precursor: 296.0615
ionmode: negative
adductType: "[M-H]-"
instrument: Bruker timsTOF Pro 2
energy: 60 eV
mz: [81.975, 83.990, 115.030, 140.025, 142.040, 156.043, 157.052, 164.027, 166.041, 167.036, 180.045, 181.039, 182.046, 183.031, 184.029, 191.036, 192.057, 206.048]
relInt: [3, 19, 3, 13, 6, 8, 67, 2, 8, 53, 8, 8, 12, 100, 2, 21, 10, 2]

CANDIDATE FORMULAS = C8H10F3N5O4 (+1.0 ppm), C14H11N5OS (+1.2 ppm), C13H13ClFN3O2 (+2.5 ppm), C10H17Cl2F4N (+4.6 ppm), C13H15NO5S (+5.7 ppm); 43 CHNOPSFCl formulas within 10 ppm
FORMULA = C14H11N5OS
GROUPS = amide, nitrile, benzene ring, imidazole, thiazole
SMILES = CCn1c(NC(=O)c2cscn2)nc2cc(C#N)ccc21
